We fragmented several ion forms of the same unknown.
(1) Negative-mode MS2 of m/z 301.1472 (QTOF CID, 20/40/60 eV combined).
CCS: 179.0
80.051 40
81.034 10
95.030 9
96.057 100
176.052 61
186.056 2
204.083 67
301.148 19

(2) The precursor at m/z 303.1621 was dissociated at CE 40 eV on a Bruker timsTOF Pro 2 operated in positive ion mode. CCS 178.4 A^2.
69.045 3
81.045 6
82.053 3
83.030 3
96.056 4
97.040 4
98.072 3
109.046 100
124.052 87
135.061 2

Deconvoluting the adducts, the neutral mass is 302.1545 from 301.1472 as [M-H]-; 302.1548 from 303.1621 as [M+H]+.
- What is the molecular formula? C16H19FN4O
- Main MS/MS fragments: from the [M+H]+ precursor, 124.052 C5H6N3O+, 109.046 C7H6F+, 96.056 C4H6N3+, 82.053 C4H6N2+, 81.045 C4H5N2+
- Putative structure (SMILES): Cn1cc(NC(=O)NC(c2ccc(F)cc2)C2CCC2)cn1
